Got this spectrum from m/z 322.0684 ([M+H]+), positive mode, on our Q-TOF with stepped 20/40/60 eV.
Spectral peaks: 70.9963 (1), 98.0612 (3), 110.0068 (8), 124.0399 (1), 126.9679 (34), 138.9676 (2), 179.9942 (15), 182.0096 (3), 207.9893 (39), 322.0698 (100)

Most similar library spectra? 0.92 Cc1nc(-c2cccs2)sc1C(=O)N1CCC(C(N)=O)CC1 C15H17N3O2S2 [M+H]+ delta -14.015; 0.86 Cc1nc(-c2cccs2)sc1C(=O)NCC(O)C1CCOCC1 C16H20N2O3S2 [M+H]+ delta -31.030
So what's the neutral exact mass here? 321.0606
Formula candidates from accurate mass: C14H15N3O2S2 (+1.7 ppm), C9H10F3N7OS (-2.6 ppm), C16H16ClNO2S (+6.5 ppm); 73 CHNOPSFCl formulas within 10 ppm
What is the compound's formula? C14H15N3O2S2
Write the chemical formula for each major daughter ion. 207.9893 C9H6NOS2+, 182.0096 C8H8NS2+, 179.9942 C8H6NS2+, 110.0068 C5H4NS+
Structure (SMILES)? Cc1nc(-c2cccs2)sc1C(=O)N1CCC(C(N)=O)C1
